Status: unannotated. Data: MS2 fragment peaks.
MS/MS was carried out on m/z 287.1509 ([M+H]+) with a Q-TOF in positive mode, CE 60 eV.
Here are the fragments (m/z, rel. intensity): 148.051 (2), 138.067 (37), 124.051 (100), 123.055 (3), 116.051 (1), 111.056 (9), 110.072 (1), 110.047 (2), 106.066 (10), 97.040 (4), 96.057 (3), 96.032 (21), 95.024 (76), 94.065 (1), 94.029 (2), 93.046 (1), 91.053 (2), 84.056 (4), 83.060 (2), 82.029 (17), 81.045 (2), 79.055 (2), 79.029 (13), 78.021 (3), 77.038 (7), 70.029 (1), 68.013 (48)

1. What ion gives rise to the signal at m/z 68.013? C3H2NO+
2. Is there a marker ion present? 77.038 = phenyl
3. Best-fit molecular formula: C15H18N4O2
4. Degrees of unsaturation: 9
5. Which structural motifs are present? amide; aniline nitrogen; benzene ring; pyrimidine
6. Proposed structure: CCOc1cc(N(C)CC(=O)Nc2ccccc2)ncn1
7. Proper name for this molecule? 2-[(6-ethoxypyrimidin-4-yl)(methyl)amino]-N-phenylacetamide
